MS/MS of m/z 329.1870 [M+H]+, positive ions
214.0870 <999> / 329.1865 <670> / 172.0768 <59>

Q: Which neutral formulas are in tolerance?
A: C9H25FN8O2S (-2.4 ppm), C19H24N2O3 (+3.1 ppm), C15H30ClFO4 (-5.9 ppm), C16H28N2O3S (-7.1 ppm), C24H24O (-9.1 ppm); 38 CHNOPSFCl formulas within 10 ppm
Q: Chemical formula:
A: C19H24N2O3
Q: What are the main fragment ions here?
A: 214.0870 C13H12NO2+; 172.0768 C11H10NO+
Q: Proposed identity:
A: 1-(2,5-dimethylmorpholin-4-yl)-3-[5-(4-methylphenyl)-1,3-oxazol-2-yl]propan-1-one
Q: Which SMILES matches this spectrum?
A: Cc1ccc(-c2cnc(CCC(=O)N3CC(C)OCC3C)o2)cc1
Q: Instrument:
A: Bruker timsTOF Pro 2
Q: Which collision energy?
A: 20 eV
